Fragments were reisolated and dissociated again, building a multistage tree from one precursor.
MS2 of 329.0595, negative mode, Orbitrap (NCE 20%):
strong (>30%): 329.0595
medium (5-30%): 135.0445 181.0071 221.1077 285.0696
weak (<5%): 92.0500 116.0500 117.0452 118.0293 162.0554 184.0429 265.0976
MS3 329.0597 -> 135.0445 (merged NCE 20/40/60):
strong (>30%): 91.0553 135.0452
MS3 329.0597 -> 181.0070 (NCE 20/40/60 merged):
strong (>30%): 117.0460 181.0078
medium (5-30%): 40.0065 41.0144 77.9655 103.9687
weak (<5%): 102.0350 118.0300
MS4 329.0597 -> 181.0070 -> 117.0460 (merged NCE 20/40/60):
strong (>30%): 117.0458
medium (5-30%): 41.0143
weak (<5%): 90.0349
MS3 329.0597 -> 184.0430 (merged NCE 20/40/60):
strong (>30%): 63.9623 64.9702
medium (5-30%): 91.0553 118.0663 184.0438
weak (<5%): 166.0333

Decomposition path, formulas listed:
C16H13N2O4S- -(C8H6N2O2S)-> C8H7O2-
C16H13N2O4S- -(C9H8O2)-> C7H5N2O2S-
C16H13N2O4S- -(C8H3NO2)-> C8H10NO2S-
- How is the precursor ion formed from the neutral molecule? [M-H]-
- What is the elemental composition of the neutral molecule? C16H14N2O4S
- Deduced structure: c1cc(CCNS(=O)(=O)c2ccccc2C#N)cc(C(=O)O)c1
